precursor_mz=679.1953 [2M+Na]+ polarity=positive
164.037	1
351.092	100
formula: C13H20N4O2S2
precursor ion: C26H40N8NaO4S4+
instrument: Bruker timsTOF Pro 2
collision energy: 40 eV
ccs: 260.1
